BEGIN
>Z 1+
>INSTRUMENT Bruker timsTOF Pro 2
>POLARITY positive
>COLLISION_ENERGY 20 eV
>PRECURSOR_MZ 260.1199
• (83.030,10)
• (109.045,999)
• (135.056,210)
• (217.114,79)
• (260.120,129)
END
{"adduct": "[M+H]+", "neutral_mass": "259.1121", "candidate_formulas": "C6H16ClF2N7 (+0.9 ppm), C14H14FN3O (+2.1 ppm), C11H15F2N3O2 (-2.4 ppm), C12H19FNO2P (-4.3 ppm); 15 CHNOPSFCl formulas within 10 ppm", "formula": "C14H14FN3O", "groups": "amide, benzene ring, imidazole, aryl fluoride", "smiles": "O=C(NCc1ccc(F)cc1)c1cn(C2CC2)cn1"}
